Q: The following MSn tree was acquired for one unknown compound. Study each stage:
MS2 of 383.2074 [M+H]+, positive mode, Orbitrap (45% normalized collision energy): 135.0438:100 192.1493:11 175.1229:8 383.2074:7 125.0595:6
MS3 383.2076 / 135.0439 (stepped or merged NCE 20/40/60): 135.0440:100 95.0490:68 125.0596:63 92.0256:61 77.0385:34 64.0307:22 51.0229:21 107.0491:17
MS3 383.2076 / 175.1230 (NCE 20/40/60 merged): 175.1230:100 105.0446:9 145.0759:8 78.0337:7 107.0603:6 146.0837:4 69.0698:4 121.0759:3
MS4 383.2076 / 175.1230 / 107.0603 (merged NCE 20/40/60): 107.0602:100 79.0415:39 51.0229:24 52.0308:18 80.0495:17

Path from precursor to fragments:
C21H27N4O3+, minus C13H20N4O gives C8H7O2+
C21H27N4O3+, minus C10H12N2O3 gives C11H15N2+, minus C5H8 gives C6H7N2+
Q: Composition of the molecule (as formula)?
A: C21H26N4O3
Q: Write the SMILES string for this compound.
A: COc1cccc(C(=O)NCC(=O)NCC2CCN(c3ccncc3)CC2)c1
